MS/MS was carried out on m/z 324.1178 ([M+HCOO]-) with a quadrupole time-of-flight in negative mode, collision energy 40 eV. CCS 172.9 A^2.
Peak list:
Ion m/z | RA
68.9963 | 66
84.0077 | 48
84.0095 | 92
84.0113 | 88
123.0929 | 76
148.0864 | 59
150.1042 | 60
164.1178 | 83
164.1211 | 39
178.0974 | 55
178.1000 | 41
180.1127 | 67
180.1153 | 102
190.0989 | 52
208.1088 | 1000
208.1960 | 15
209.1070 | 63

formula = C11H16F3N3O2
smiles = CC(C)Cc1cc(C(=O)NCC(O)C(F)(F)F)[nH]n1
name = 3-(2-methylpropyl)-N-(3,3,3-trifluoro-2-hydroxypropyl)-1H-pyrazole-5-carboxamide
